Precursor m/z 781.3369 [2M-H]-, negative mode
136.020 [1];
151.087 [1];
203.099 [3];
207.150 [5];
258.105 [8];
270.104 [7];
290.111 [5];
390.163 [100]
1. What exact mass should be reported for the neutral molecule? 391.1707
2. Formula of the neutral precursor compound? C20H23F2N3O3
3. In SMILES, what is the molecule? CC(C)(C)n1cc(C(=O)N2CCC(C(=O)O)CC2)c(-c2ccc(F)cc2F)n1
4. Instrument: Bruker timsTOF Pro 2
5. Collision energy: 60 eV
6. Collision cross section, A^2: 272.0
